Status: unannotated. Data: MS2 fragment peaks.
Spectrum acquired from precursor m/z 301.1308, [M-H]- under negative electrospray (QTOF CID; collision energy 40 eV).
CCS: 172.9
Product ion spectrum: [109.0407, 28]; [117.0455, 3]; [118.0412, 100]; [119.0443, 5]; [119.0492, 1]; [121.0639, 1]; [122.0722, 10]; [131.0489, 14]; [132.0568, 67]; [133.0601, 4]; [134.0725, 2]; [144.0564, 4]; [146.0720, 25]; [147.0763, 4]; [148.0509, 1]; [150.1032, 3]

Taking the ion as [M-H]-, the neutral mass is 301.1308 + 1.0073 = 302.1381 Da.
formula_candidates=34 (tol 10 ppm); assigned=C15H18N4O3; error=+0.6 ppm; rdbe=9
Fragments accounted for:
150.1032 C8H12N3-, loss of C7H5NO3
146.0720 C8H8N3-, loss of C7H9NO3
144.0564 C8H6N3-, loss of C7H11NO3
132.0568 C7H6N3-, loss of C8H11NO3
122.0722 C6H8N3-, loss of C9H9NO3
118.0412 C6H4N3-, loss of C9H13NO3
109.0407 C5H5N2O-, loss of C10H12N2O2
Final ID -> O=C(NCc1ccoc1)Nc1cccnc1N1CCOCC1 | C15H18N4O3
